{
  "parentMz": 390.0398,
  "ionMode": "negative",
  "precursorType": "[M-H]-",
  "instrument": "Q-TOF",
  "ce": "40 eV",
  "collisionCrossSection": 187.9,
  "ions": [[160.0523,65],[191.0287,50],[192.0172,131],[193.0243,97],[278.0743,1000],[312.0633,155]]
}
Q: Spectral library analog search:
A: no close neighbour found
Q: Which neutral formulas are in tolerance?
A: C16H14Cl2F3N3O (+1.2 ppm), C17H14FN3O3S2 (+2.6 ppm), C18H15Cl2N3O3 (-5.0 ppm), C12H18ClF3N3O2PS (-7.0 ppm); 190 CHNOPSFCl formulas within 10 ppm
Q: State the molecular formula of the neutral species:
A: C17H14FN3O3S2
Q: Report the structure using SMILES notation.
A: CS(=O)(=O)Nc1ccccc1C(=O)Nc1nc(-c2cccc(F)c2)cs1
